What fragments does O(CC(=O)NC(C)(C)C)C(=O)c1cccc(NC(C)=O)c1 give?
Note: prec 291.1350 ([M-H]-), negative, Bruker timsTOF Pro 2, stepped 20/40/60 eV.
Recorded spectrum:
178.051 100 C9H8NO3-
134.061 53 C8H8NO-
291.135 21 C15H19N2O4-
92.051 10 C6H6N-
133.053 9 C8H7NO-
90.035 5 C6H4N-
118.030 2 C7H4NO-
CCS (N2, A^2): 170.2
